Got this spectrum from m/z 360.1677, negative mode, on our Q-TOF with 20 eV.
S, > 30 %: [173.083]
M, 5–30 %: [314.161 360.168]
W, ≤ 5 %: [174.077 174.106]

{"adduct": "[M+HCOO]-", "candidate_formulas": "C16H21N5O2 (-0.1 ppm), C15H25NO6 (+4.2 ppm), C11H27FN3O4P (-9.0 ppm); 23 CHNOPSFCl formulas within 10 ppm", "formula": "C16H21N5O2", "fragments": "314.161 C16H20N5O2-; 173.083 C9H9N4-", "groups": "alcohol; urea; benzene ring", "smiles": "O=C(NCc1nncn1-c1ccccc1)NC1CCC(O)CC1"}
